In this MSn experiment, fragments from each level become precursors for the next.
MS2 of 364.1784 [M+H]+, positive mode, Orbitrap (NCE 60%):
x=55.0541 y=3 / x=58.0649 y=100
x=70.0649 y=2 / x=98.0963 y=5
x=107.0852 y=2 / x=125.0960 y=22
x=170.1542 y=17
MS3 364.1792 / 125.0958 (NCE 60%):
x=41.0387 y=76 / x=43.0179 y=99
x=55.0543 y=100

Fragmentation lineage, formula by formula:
C19H27ClN3O2+, minus C11H14ClN3O gives C8H13O+
1. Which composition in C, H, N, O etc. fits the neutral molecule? C19H26ClN3O2
2. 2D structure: CC(C)C1(CO)CCCN(CCc2nc(-c3cccc(Cl)c3)no2)C1
